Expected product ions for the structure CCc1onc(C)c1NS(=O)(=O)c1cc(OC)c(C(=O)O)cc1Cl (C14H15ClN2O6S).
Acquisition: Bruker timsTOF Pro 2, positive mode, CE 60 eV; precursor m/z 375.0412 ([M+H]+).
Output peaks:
>30% | 99.000	129.011 [C6H6ClO+]	141.982	168.969 [C7H2ClO3+]	169.977
5-30% | 69.045 [C3H5N2+]	113.987	185.000 [C8H6ClO3+]
Ion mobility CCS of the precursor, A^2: 183.7
